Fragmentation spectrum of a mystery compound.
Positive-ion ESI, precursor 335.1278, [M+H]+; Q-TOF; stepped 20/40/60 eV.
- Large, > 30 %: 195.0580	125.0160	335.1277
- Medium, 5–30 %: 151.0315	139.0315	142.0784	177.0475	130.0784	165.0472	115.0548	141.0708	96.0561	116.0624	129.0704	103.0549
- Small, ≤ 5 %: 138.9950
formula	C16H19ClN4O2
smiles	C1COCCC1(C(=O)NC(C)c1nc[nH]n1)c1ccccc1Cl
name	4-(2-chlorophenyl)-N-[1-(1H-1,2,4-triazol-3-yl)ethyl]oxane-4-carboxamide
